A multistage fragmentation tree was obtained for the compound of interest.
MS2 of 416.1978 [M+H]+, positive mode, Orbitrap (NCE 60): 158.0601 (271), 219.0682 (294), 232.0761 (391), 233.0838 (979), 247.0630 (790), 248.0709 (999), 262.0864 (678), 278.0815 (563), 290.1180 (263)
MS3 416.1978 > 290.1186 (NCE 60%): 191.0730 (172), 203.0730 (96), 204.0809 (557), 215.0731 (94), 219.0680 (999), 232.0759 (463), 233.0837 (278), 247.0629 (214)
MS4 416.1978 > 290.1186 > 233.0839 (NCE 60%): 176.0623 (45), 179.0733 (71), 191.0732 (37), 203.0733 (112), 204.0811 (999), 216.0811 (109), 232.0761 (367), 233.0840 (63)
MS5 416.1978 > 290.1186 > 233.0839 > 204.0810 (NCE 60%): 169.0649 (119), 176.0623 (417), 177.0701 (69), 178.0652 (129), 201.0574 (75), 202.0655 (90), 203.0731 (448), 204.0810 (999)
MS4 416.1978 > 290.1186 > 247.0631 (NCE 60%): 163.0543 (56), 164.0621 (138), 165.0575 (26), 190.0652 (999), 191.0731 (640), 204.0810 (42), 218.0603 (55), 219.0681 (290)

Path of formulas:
C25H26N3O3+ -(C6H10N2O)-> C19H16NO2+ -(C3H5O)-> C16H11NO+ -(CHO)-> C15H10N+
C25H26N3O3+ -(C6H10N2O)-> C19H16NO2+ -(C3H7)-> C16H9NO2+
1. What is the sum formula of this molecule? C25H25N3O3
2. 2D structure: CCOc1cc(C(Nc2cc(C)ccn2)c2ccc3cccnc3c2O)ccc1OC
